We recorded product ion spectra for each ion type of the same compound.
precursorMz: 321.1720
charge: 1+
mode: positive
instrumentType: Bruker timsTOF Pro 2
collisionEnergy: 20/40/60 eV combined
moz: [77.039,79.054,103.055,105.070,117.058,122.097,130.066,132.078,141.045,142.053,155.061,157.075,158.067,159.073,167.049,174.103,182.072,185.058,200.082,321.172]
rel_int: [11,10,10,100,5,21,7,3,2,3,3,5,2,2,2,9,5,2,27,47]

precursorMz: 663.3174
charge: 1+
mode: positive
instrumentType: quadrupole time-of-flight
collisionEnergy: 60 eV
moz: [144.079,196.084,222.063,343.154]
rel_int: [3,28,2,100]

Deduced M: 320.1647 from 321.1720 as [M+H]+; 320.1641 from 663.3174 as [2M+Na]+.
Q: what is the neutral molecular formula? C19H20N4O
What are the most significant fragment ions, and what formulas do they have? from the [M+H]+ precursor, 200.082 C11H10N3O+; 122.097 C8H12N+; 105.070 C8H9+; 103.055 C8H7+; 77.039 C6H5+
What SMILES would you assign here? Cn1cc(-c2ccccc2)c(NC(=O)NCCc2ccccc2)n1
